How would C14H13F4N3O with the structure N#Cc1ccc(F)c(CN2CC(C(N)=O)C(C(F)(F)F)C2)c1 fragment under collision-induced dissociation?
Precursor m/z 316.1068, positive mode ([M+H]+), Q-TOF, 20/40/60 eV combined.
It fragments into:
107.029 24 C7H4F+
108.028 5
109.026 2 C4H4F3+
134.041 100 C8H5FN+
137.022 3 C5H4F3O+
154.048 2 C5H7F3NO+
271.086 4 C13H11F4N2+
299.081 17 C14H11F4N2O+
316.108 52 C14H14F4N3O+
Ion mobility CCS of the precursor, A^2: 167.5
